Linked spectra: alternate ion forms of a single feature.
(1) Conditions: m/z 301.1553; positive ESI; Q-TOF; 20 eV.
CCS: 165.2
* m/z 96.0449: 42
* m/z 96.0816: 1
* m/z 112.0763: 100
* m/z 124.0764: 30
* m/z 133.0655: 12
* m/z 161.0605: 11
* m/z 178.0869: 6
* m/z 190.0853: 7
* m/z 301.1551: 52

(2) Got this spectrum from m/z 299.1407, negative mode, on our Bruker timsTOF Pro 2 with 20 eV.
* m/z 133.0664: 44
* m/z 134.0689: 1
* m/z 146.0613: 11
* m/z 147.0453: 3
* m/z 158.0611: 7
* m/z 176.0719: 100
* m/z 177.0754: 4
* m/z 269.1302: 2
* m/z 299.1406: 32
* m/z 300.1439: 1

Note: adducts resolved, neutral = 300.1480 from 301.1553 as [M+H]+, 300.1480 from 299.1407 as [M-H]-.
Question: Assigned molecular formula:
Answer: C17H20N2O3
Question: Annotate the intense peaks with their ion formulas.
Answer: from the [M+H]+ precursor, 161.0605 C10H9O2+, 133.0655 C9H9O+, 124.0764 C7H10NO+, 112.0763 C6H10NO+, 96.0449 C5H6NO+
Question: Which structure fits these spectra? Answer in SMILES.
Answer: CCc1noc(C)c1CNC(=O)C1COc2ccccc2C1
